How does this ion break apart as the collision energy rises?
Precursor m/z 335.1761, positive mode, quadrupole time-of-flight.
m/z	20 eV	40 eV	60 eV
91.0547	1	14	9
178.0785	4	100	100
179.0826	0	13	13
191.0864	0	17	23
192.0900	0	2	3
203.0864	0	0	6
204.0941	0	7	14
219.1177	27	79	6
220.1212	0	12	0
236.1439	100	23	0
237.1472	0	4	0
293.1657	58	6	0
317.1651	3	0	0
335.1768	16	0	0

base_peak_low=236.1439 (C17H18N+); base_peak_high=178.0785 (C14H10+)
{"adduct": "[M+H]+", "fragments": "293.1657 C19H21N2O+, 236.1439 C17H18N+, 219.1177 C17H15+, 204.0941 C16H12+, 191.0864 C15H11+, 178.0785 C14H10+, 91.0547 C7H7+", "formula": "C21H22N2O2", "smiles": "c1cccc2c1C1CC(CNC(=O)CNC(C)=O)C2c2ccccc21", "name": "2-acetamido-N-({tetracyclo[6.6.2.0^{2,7}.0^{9,14}]hexadeca-2,4,6,9,11,13-hexaen-15-yl}methyl)acetamide"}
